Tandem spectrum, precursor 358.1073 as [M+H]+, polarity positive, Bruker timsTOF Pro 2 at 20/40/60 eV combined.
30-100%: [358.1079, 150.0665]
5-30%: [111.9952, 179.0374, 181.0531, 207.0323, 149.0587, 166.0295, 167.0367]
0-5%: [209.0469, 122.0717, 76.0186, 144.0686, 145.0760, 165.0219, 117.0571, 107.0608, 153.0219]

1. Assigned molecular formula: C17H16ClN5O2
2. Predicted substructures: amide, pyridine, imidazole, aryl chloride
3. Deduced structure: n12cc(Cl)ccc1nc(CC)c2C(=O)N1CCc2n[nH]c(=O)cc2C1
